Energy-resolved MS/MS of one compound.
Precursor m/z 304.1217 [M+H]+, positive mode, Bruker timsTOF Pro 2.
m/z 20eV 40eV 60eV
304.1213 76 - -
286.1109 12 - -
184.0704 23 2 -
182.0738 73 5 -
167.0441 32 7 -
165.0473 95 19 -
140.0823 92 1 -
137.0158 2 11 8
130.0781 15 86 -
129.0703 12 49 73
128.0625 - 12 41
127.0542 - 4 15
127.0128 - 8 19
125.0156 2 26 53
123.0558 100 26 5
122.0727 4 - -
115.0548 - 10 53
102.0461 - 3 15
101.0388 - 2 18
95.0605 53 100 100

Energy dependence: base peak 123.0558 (C6H7N2O+) at low CE -> 95.0605 (C5H7N2+) at high CE.
1. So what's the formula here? C16H18ClN3O
2. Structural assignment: Cc1cc(CC(=O)NCC2(c3ccccc3Cl)CC2)n[nH]1
